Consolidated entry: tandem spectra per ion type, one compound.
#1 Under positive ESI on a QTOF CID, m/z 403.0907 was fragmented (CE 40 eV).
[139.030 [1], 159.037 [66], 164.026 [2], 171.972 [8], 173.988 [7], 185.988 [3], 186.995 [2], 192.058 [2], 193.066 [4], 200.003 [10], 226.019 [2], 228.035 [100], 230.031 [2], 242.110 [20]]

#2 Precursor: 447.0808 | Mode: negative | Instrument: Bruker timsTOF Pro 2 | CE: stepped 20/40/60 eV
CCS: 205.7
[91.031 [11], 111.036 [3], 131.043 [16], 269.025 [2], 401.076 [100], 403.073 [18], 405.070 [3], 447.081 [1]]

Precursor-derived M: 402.0834 from 403.0907 as [M+H]+, 402.0826 from 447.0808 as [M+HCOO]-.
FORMULA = C17H18Cl2F2N4O
FRAGMENTS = from the [M+HCOO]- precursor, 401.076 C17H17Cl2F2N4O-, 131.043 C5H5F2N2-
SMILES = Cn1cc(C(=O)NC2CCCN(c3ccc(Cl)cc3Cl)C2)c(C(F)F)n1
